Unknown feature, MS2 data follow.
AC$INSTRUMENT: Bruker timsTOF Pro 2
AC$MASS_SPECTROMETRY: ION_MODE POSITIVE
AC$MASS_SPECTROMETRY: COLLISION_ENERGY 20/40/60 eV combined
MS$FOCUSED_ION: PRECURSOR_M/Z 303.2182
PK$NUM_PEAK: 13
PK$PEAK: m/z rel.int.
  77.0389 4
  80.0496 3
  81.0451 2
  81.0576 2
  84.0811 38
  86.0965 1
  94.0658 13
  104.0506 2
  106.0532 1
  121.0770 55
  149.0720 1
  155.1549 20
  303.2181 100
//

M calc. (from [M+H]+): 303.2182 - 1.0073 = 302.2109 Da
9 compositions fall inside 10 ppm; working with C17H26N4O (+0.9 ppm; RDBE 7).
Assigned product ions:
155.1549 C9H19N2+, loss of C8H8N2O
121.0770 C7H9N2+, loss of C10H18N2O
94.0658 C6H8N+, loss of C11H19N3O
84.0811 C5H10N+, loss of C12H17N3O
80.0496 C5H6N+, loss of C12H21N3O
77.0389 C6H5+, loss of C11H22N4O
Everything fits O=C(C1CCc2cn[nH]c2C1)N1CCC(CN2CCCC2)C1, a C17H26N4O molecule.
